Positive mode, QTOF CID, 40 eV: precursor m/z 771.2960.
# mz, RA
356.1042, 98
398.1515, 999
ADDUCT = [2M+H]+
FORMULA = C20H20FN3O4
SMILES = CC(C)Oc1ccc(F)cc1NCc1noc(C2COc3ccccc3O2)n1
